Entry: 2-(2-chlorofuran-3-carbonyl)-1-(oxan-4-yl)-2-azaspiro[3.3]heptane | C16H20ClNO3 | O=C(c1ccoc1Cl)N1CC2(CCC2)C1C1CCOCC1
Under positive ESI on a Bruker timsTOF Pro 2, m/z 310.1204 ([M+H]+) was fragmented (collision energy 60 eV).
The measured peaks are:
128.975   100
91.055   37
86.964   34
72.984   22
77.039   21
93.070   15
79.055   13
